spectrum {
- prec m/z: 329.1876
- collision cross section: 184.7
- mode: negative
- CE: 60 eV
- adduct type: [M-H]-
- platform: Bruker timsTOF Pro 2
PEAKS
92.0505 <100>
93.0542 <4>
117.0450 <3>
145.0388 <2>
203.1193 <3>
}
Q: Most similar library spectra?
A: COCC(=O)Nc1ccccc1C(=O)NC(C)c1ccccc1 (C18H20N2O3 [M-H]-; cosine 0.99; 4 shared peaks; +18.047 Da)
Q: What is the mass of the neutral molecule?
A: 330.1943
Q: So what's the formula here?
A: C19H26N2O3
Q: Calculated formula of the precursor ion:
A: C19H25N2O3-
Q: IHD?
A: 8
Q: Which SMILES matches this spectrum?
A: O=C(COC1CCCC1)Nc1ccccc1C(=O)NC1CCCC1
